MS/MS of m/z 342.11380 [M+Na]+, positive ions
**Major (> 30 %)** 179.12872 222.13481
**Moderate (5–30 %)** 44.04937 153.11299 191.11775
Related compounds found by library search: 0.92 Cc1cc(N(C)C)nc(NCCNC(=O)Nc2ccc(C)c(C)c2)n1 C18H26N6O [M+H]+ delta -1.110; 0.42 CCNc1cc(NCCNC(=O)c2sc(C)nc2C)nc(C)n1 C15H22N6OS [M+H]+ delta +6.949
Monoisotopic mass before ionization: 319.1242
Give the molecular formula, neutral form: C17H21NO3S
Identified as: N-((1-(5-(1-hydroxyethyl)thiophen-2-yl)cyclopentyl)methyl)furan-2-carboxamide
Compound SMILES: CC(O)c1ccc(C2(CNC(=O)c3ccco3)CCCC2)s1
Instrument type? Orbitrap ID-X
Which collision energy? NCE 60
